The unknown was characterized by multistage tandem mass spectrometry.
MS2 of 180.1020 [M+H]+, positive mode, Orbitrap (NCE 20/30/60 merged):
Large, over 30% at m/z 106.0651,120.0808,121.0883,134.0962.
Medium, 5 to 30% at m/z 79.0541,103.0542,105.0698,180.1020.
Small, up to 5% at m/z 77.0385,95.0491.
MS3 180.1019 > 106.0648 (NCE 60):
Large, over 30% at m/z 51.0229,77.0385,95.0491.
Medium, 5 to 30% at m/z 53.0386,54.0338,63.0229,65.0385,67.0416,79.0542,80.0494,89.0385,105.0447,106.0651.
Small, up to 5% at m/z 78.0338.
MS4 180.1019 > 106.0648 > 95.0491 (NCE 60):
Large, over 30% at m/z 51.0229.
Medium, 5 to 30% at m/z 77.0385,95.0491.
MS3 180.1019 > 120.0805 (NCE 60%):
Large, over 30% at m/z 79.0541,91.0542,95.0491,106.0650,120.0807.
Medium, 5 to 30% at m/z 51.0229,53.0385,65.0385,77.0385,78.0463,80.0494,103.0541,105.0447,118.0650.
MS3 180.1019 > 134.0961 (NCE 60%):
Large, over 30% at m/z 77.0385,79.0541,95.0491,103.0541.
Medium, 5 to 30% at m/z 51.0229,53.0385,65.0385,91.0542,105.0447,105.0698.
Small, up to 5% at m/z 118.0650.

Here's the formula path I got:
C10H14NO2+ -(C3H6O2)-> C7H8N+
C10H14NO2+ -(C2H4O2)-> C8H10N+
C10H14NO2+ -(CH2O2)-> C9H12N+
Formula	C10H13NO2
Smiles	Cc1cccc(C)c1NCC(=O)O
